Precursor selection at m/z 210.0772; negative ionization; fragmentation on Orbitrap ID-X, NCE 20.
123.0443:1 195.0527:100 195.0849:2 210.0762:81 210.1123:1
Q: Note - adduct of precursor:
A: [M-H]-
Q: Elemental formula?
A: C10H13NO4
Q: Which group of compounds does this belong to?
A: Phenols
Q: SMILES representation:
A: COc1cc(C(=O)NCCO)ccc1O
Q: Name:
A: Bryonamide B
